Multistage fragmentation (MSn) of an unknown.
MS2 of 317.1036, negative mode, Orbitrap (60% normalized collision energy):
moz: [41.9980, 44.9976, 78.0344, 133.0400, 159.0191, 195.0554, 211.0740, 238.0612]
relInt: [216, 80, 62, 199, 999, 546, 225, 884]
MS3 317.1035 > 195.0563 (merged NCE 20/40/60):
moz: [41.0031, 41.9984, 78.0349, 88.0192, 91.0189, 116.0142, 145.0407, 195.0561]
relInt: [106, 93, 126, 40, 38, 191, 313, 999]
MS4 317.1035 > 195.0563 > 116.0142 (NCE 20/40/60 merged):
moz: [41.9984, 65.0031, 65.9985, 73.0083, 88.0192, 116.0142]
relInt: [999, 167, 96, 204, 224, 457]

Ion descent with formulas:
C18H13N4O2- -(C6H6N2O)-> C12H7N2O- -(C5H5N)-> C7H2NO-
1. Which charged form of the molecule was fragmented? [M-H]-
2. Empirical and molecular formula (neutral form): C18H14N4O2
3. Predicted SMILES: O=C(Nc1ccccc1NC(=O)c1ccncc1)c1ccncc1
